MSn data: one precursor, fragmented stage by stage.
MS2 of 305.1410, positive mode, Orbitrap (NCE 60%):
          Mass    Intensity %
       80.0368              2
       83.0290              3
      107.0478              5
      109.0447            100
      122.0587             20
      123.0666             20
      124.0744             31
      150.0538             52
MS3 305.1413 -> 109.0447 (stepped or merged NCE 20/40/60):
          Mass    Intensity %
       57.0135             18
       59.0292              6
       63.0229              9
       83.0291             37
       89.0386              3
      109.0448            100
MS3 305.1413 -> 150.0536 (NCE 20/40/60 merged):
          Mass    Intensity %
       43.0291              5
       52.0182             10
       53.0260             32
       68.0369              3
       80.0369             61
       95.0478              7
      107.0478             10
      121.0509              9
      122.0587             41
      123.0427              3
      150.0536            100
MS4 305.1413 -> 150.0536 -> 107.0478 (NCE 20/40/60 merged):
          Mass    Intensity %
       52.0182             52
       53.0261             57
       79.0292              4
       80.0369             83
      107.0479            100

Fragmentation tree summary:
C15H18FN4O2+ -(C8H12N4O2)-> C7H6F+
C15H18FN4O2+ -(C9H12FO)-> C6H6N4O+ -(CHNO)-> C5H5N3+
Determine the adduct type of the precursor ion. [M+H]+. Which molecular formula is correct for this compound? C15H17FN4O2. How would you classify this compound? Benzene and substituted derivatives / Benzylamines. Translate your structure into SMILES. CCOC(=O)Nc1ccc(NCc2ccc(F)cc2)nc1N. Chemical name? Flupirtine.
